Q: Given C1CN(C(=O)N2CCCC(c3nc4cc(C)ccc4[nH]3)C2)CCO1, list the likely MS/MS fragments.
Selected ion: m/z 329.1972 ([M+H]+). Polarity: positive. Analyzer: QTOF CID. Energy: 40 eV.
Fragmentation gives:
114.0554 (3) C5H8NO2+;
145.0764 (4) C9H9N2+;
146.0837 (2) C9H10N2+;
185.1080 (4) C12H13N2+;
186.1152 (6) C12H14N2+;
199.1238 (8) C13H15N2+;
213.1029 (6) C13H13N2O+;
242.1296 (100) C14H16N3O+
